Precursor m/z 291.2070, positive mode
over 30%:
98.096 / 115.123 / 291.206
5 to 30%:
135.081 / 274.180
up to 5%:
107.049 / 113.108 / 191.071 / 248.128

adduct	[M+H]+
candidate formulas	C17H26N2O2 (+1.0 ppm), C10H26N8S (-1.3 ppm), C15H31O3P (-4.7 ppm), C16H31ClO2 (-5.3 ppm), C10H23FN8O (+6.3 ppm); 8 CHNOPSFCl formulas within 10 ppm
formula	C17H26N2O2
fragments	135.081 C9H11O+, 115.123 C6H15N2+, 98.096 C6H12N+
smiles	CCOc1ccc(CCC(=O)N2CCC(N)CC2C)cc1
name	1-(4-amino-2-methylpiperidin-1-yl)-3-(4-ethoxyphenyl)propan-1-one
instrument	Bruker timsTOF Pro 2
collision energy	20 eV
ccs	172.4
